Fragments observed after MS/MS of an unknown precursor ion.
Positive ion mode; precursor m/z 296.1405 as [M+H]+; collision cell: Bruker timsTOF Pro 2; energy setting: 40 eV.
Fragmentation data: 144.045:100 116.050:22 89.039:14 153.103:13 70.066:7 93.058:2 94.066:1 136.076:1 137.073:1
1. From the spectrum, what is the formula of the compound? C17H17N3O2
2. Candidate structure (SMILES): [nH]1c(C(=O)N2CCCC2c2cc(C)on2)cc2ccccc12
